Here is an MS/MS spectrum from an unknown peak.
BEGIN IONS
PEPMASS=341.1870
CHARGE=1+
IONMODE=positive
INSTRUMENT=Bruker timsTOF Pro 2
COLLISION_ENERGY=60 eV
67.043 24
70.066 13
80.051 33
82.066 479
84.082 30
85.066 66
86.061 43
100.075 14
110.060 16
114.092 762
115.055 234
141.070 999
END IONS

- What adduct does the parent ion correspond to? [M+H]+
- Neutral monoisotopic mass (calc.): 340.1787
- Identify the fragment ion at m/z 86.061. C4H8NO+
- Predicted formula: C20H24N2O3
- Rings/DBs: 10
- Which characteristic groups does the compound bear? amide, methoxy, benzene ring, pyrrolidine
- Connectivity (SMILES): c1cccc2cccc(CC(=O)N3CCCC3(COC)C(=O)NC)c12
